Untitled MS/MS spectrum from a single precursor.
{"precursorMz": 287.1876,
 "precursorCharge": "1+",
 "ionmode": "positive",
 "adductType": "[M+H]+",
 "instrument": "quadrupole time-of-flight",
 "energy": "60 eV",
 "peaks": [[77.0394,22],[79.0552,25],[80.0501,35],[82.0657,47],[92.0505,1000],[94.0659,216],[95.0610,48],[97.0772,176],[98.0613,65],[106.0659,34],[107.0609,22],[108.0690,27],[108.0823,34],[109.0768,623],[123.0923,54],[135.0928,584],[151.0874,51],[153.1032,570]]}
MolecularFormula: C16H22N4O
Output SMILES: Cc1cc(C)n(CC2CN(Cc3cccnc3)CCO2)n1
